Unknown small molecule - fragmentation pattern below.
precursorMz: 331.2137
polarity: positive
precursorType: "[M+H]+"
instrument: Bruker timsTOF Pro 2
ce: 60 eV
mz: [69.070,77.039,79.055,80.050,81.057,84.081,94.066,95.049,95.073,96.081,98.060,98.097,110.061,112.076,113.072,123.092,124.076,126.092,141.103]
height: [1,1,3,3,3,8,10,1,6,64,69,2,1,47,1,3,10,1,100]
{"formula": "C18H26N4O2", "smiles": "NC(=O)C1CCN(CC(=O)N2CCN(c3ccccc3)CC2)CC1"}
